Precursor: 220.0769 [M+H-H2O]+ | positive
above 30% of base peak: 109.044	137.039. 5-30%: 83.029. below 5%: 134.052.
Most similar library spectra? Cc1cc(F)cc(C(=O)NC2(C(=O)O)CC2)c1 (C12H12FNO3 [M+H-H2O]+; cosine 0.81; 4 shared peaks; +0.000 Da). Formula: C12H12FNO3. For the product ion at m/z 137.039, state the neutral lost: C4H5NO. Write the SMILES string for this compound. C(=O)(O)C1(NC(=O)c2cc(C)ccc2F)CC1. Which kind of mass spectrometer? Orbitrap ID-X. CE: NCE 60%.
